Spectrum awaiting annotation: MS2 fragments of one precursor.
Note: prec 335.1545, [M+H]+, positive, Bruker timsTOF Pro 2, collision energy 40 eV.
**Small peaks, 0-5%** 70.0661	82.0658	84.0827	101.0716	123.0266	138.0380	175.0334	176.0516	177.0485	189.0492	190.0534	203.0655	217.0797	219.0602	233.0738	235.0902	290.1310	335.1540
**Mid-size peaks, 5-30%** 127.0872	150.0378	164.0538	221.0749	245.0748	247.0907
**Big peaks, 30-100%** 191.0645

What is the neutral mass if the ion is [M+H]+? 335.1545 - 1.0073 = 334.1472 Da.
Of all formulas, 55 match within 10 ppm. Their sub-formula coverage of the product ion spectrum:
C16H22N4O2S +2.6 ppm, 96%
C15H24ClFN2O3 +3.8 ppm, 84%
C13H20F2N4O4 +5.9 ppm, 85%
C9H19FN10OS +7.2 ppm, 96%
Rather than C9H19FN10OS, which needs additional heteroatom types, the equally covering C16H22N4O2S is selected (+2.6 ppm, RDBE 8).
What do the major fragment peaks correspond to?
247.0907 C13H15N2OS+, loss of C3H8N2O
245.0748 C13H13N2OS+, loss of C3H10N2O
221.0749 C11H13N2OS+, loss of C5H10N2O
191.0645 C10H11N2S+, loss of C6H12N2O2
150.0378 C8H8NS+, loss of C8H15N3O2
127.0872 C6H11N2O+, loss of C10H12N2OS
84.0827 C5H10N+, loss of C11H13N3O2S
Substructure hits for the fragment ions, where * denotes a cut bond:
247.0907 *CC1CN(c2nc3c(C)cccc3s2)CCO1
245.0748 *CC1CN(c2nc3c(C)cccc3s2)CCO1
221.0749 *CN(CCO*)c1nc2c(C)cccc2s1
150.0378 *c1nc2c(C)cccc2s1
This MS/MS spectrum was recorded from Cc1cccc2sc(N3CCOC(CN(C)CC(N)=O)C3)nc12, which has the formula C16H22N4O2S.
